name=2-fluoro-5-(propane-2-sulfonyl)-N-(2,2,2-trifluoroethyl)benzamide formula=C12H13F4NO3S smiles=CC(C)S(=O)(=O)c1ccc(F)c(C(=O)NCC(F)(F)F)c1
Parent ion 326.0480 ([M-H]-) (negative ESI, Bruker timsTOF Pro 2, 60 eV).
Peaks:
94.023:100 (C6H3F-)
107.017:30 (C3H7O2S-)
110.017:21
157.984:13 (C6H3FO2S-)
63.963:11 (O2S-)
76.000:9 (C2F2N-)
103.995:5 (C3F2NO-)
73.009:4 (C6H-)
CCS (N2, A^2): 167.1
